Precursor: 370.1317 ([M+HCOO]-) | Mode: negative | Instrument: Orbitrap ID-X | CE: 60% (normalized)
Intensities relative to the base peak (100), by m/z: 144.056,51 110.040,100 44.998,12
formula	C17H16FN5O
precursor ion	C18H17FN5O3-
groups	urea, benzene ring, pyridine, pyrazole, aryl fluoride
smiles	O=C(NCCn1ccc(-c2ccccn2)n1)Nc1ccc(F)cc1
